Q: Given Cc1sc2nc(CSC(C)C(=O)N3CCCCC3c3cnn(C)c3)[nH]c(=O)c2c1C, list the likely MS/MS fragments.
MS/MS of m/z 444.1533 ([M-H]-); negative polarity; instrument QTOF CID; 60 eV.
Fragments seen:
s (> 30 %): 193.0438 [C9H9N2OS-]
m (5–30 %): 191.0285 [C9H7N2OS-]
w (≤ 5 %): 192.0365; 152.0172
CCS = 199.2
